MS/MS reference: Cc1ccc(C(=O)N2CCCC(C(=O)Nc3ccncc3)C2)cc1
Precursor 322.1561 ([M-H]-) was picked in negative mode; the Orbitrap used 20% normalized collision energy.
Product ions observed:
mz,intensity,formula
93.0452,16,C5H5N2-
322.1559,100,C19H20N3O2-
